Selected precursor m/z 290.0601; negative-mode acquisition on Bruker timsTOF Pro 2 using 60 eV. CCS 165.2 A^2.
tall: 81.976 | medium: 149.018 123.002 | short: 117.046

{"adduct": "[M-H]-", "candidate_formulas": "C13H13N3O3S (-1.3 ppm), C9H17F3NO2PS (+1.4 ppm), C8H14ClN7OS (+1.6 ppm), C15H14ClNO3 (+4.0 ppm), C11H10FN7S (-9.8 ppm); 48 CHNOPSFCl formulas within 10 ppm", "formula": "C13H13N3O3S", "smiles": "Cc1nsc2ncc(C(=O)N3CCC(C(=O)O)C3)cc12"}
